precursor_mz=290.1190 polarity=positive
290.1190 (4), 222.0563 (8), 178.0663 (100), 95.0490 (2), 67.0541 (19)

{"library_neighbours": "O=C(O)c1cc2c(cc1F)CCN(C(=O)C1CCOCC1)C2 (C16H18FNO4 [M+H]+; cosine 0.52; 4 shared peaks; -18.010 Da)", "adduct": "[M+H]+", "candidate_formulas": "C7H18F2N5O3P (+0.7 ppm), C16H16FNO3 (+1.0 ppm), C9H22ClFN3O2P (-1.7 ppm), C10H22Cl2FN3O (-2.3 ppm), C19H15NO2 (+5.0 ppm); 16 CHNOPSFCl formulas within 5 ppm", "formula": "C16H16FNO3", "fragments": "222.0563 C11H9FNO3+, 178.0663 C10H9FNO+, 67.0541 C5H7+", "smiles": "O=C(O)c1ccc(F)c2c1CN(C(=O)C1CC=CC1)CC2", "instrument": "Orbitrap ID-X", "collision_energy": "30% (normalized)"}
